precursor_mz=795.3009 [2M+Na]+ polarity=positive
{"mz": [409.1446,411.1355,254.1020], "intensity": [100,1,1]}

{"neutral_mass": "386.1554", "formula": "C20H20F2N4O2", "fragments": "409.1446 C20H20F2N4NaO2+", "instrument": "Bruker timsTOF Pro 2", "collision_energy": "60 eV", "ccs": "274.8"}
